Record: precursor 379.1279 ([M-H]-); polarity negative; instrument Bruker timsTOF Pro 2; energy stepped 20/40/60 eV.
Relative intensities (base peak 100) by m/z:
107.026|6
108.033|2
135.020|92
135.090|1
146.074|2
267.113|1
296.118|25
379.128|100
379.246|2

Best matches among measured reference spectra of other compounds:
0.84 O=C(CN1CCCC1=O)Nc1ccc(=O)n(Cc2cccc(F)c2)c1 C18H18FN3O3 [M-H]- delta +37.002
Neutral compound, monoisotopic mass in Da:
380.1348
Formulas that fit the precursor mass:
C19H19F3N2O3 (+1.1 ppm), C12H25ClN8S2 (+5.2 ppm), C21H20N2O5 (-5.4 ppm), C14H26Cl2N6S (+9.2 ppm); 126 CHNOPSFCl formulas within 10 ppm
Formula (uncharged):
C19H19F3N2O3
Proposed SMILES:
COc1cc(C2(C(=O)Nc3ccc(OCC(F)(F)F)nc3)CC2)ccc1C
